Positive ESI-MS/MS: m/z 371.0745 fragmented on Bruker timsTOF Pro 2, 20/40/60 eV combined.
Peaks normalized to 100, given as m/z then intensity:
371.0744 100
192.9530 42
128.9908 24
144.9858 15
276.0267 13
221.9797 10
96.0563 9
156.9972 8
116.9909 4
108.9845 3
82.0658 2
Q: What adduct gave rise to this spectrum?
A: [M+H]+
Q: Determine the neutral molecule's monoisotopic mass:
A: 370.0667
Q: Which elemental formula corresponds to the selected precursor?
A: C15H17ClFN4O2S+
Q: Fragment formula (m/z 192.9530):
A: C6H3ClFO2S+
Q: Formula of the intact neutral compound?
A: C15H16ClFN4O2S
Q: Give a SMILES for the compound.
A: O=S(=O)(c1ccc(F)cc1Cl)N1CCC(Nc2cccnn2)CC1
